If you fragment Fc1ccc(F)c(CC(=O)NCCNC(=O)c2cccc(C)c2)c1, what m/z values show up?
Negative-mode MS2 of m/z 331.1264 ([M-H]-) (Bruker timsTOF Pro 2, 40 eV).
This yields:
mass=127.0369, height=999 = C7H5F2-
mass=107.0300, height=278 = C7H4F-
mass=150.0362, height=213 = C8H5FNO-
mass=177.1034, height=48 = C10H13N2O-
mass=134.0417, height=41
CCS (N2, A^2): 177.6
